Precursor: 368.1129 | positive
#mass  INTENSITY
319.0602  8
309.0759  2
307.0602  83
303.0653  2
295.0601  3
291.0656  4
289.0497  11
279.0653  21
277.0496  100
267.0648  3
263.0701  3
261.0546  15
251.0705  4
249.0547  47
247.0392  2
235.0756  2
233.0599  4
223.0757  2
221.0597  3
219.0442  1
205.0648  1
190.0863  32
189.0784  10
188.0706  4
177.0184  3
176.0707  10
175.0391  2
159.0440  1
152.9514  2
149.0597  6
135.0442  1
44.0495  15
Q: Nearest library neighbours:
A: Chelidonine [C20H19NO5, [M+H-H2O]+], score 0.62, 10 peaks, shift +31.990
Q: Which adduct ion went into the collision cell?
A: [M+H]+
Q: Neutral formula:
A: C20H17NO6
Q: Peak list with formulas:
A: 307.0602 C18H11O5+, 277.0496 C17H9O4+, 249.0547 C16H9O3+
Q: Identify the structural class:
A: Alkaloids and derivatives / Phthalide isoquinolines
Q: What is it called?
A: bicuculline
Q: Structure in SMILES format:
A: CN1CCc2cc3c(cc2C1C1OC(=O)c2c1ccc1c2OCO1)OCO3
Q: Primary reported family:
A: Papaveraceae
Q: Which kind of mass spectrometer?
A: Orbitrap ID-X
Q: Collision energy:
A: NCE 45%
